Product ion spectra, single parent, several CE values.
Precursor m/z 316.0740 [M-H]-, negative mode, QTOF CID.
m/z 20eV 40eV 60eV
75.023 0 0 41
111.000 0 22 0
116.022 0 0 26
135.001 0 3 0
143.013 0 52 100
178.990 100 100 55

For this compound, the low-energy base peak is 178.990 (C9H4ClO2-) and the high-energy base peak is 143.013 (C9H3O2-).
Peak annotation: 178.990 C9H4ClO2-; 143.013 C9H3O2-
Formula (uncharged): C17H16ClNO3
Structure, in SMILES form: c1(C(=O)NC(C2CC2)C2CC2)cc(=O)c2cc(Cl)ccc2o1
